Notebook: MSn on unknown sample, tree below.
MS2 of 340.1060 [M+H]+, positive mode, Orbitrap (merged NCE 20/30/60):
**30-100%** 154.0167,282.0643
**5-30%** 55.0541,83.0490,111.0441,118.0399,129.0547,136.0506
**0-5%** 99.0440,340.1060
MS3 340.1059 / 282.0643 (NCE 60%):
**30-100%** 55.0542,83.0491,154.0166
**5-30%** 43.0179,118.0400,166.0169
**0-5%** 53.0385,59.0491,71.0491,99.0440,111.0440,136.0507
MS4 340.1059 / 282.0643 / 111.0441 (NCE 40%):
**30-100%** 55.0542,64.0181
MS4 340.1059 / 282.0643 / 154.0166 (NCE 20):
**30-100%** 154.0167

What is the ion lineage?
C15H19ClN3O4+, minus C3H6O gives C12H13ClN3O3+, minus C6H6ClN3O gives C6H7O2+
C15H19ClN3O4+, minus C3H6O gives C12H13ClN3O3+, minus C6H8O3 gives C6H5ClN3+
{"formula": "C15H18ClN3O4", "smiles": "CC1(C)OC2C(n3ccc4c(Cl)ncnc43)OC(CO)C2(C)O1"}
